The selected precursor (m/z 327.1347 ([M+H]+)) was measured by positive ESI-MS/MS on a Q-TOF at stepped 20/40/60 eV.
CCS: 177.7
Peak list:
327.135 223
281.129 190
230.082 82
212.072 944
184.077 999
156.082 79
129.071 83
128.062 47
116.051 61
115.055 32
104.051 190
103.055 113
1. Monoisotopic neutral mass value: 326.1267
2. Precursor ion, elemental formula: C18H19N2O4+
3. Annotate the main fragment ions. 281.129 C17H17N2O2+; 212.072 C13H10NO2+; 184.077 C12H10NO+; 156.082 C11H10N+; 116.051 C8H6N+
4. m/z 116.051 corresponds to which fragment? C8H6N+
5. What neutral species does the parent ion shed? CH2O2 (formic acid (or H2O + CO)) to 281.129
6. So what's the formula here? C18H18N2O4
7. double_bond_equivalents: 11
8. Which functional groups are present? carboxylic acid; amide; benzene ring; pyrrolidine
9. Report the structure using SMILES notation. O=C(O)C1CCCN1C(=O)c1nc(-c2ccccc2)oc1C1CC1
10. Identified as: 1-(5-cyclopropyl-2-phenyl-1,3-oxazole-4-carbonyl)pyrrolidine-2-carboxylic acid
